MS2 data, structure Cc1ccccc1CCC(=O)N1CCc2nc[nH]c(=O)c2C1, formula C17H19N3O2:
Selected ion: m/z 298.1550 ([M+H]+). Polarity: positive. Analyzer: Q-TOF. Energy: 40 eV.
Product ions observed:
abundant (30-100%): [108.045 [C6H6NO+]; 123.056 [C6H7N2O+]]
less abundant (5-30%): [80.051 [C5H6N+]; 105.071 [C8H9+]; 107.061 [C6H7N2+]; 119.086 [C9H11+]; 125.072 [C6H9N2O+]; 135.056 [C7H7N2O+]; 152.082 [C7H10N3O+]]
low abundance (0-5%): [96.045 [C5H6NO+]]
